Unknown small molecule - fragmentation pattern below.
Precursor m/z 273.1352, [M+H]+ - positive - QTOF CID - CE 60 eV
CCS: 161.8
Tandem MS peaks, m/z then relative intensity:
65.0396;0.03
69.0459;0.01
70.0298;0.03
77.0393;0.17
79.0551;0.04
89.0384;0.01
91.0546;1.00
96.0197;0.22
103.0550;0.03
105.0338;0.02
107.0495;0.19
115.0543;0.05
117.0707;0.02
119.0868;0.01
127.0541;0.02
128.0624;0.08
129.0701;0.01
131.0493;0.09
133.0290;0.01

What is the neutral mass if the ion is [M+H]+? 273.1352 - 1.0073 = 272.1279 Da.
10 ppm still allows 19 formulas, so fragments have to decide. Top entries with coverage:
C11H17FN4O3 -2.0 ppm, 91%
C14H16N4O2 +2.2 ppm, 100%
C12H21N2O3P -3.9 ppm, 91%
C9H17ClN8 +5.3 ppm, 90%
C14H16N4O2 accounts for the largest share of fragment intensity and is selected (+2.2 ppm, RDBE 9).
The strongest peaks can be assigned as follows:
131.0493 C9H7O+, loss of C5H10N4O
128.0624 C10H8+, loss of C4H9N4O2
115.0543 C9H7+, loss of C5H10N4O2
107.0495 C7H7O+, loss of C7H10N4O
96.0197 C3H2N3O+, loss of C11H15NO
91.0546 C7H7+, loss of C7H10N4O2; benzyl/tropylium
79.0551 C6H7+, loss of C8H10N4O2
77.0393 C6H5+, loss of C8H12N4O2; phenyl
Observed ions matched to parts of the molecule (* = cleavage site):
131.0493 *C(*)C1Cc2ccccc2O1
107.0495 *Cc1ccccc1O*
96.0197 *C(=O)c1c[nH]nn1
91.0546 *Cc1ccccc1*
Final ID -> CC(C1Cc2ccccc2O1)N(C)C(=O)c1c[nH]nn1 | C14H16N4O2
